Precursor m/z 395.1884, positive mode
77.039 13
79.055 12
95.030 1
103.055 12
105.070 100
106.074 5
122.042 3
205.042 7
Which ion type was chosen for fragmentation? [M+H]+. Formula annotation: C22H23FN4O2. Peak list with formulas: 205.042 C10H6FN2O2+; 105.070 C8H9+. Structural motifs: amide, tertiary amine, benzene ring, piperazine, pyrazole, aryl fluoride. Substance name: 1-(4-fluorophenyl)-3-{4-[(2-methylphenyl)methyl]piperazine-1-carbonyl}-1H-pyrazol-4-ol. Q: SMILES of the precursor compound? Cc1ccccc1CN1CCN(C(=O)c2nn(-c3ccc(F)cc3)cc2O)CC1. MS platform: Bruker timsTOF Pro 2. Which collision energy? 60 eV. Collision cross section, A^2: 203.1.
